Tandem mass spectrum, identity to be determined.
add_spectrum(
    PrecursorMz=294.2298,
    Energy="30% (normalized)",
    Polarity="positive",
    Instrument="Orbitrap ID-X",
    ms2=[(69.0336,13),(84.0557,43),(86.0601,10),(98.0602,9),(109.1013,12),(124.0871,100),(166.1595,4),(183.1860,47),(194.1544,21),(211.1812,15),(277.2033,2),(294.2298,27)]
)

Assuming [M+H]+, subtracting the adduct gives 294.2298 - 1.0073 = 293.2225 Da for the neutral.
Got 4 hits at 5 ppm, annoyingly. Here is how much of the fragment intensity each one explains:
C12H28FN5O2 -0.6 ppm, 21%
C13H32N3O2P -2.4 ppm, 21%
C14H32ClN3O -3.0 ppm, 0%
C15H27N5O +3.3 ppm, 100%
Chosen: C15H27N5O. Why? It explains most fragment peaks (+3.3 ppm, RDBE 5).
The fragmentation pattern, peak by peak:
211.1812 C12H23N2O+, loss of C3H5N3
194.1544 C12H20NO+, loss of C3H8N4
183.1860 C11H23N2+, loss of C4H5N3O
124.0871 C6H10N3+, loss of C9H18N2O
109.1013 C8H13+, loss of C7H15N5O
84.0557 C3H6N3+, loss of C12H22N2O
69.0336 C4H5O+, loss of C11H23N5
Annotated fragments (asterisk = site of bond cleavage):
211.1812 *C(C)(C)C(=O)NCC1CCC(CN)CC1
194.1544 *CC1CCC(CNC(=O)C(*)(C)C)CC1
124.0871 *C(C)(C)n1ccc(N)n1
109.1013 *CC1CCC(C*)CC1
The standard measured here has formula C15H27N5O and structure CC(C)(C(=O)NCC1CCC(CN)CC1)n1ccc(N)n1.
